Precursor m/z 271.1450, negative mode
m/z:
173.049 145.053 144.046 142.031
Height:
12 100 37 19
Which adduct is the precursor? [M-H]-
Neutral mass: 272.1525
Which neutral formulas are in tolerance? C16H20N2O2 (-0.7 ppm), C7H22FN6O2P (-1.1 ppm), C9H17FN8O (+4.9 ppm), C10H22F2N2O4 (-9.1 ppm); 16 CHNOPSFCl formulas within 10 ppm
Chemical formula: C16H20N2O2
Predicted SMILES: O(C)c1ccc2[nH]c(C)c(C(=O)N3CCCCC3)c2c1
MS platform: Bruker timsTOF Pro 2
Collision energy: 60 eV
CCS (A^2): 167.3
